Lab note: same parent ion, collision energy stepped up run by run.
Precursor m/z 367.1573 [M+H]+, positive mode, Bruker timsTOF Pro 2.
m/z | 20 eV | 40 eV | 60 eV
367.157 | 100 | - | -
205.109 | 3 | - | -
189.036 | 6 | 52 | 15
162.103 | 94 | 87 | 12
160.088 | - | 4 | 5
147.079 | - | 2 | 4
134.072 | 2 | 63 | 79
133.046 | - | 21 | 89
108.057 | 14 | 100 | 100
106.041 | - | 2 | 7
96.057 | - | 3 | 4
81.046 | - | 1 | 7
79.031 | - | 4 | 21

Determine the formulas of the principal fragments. 189.036 C11H6FO2+; 133.046 C9H6F+. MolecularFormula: C20H19FN4O2. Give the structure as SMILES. O=C(NC1CCN(c2ncccn2)CC1)c1ccc(-c2ccccc2F)o1. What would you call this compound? 5-(2-fluorophenyl)-N-[1-(pyrimidin-2-yl)piperidin-4-yl]furan-2-carboxamide.
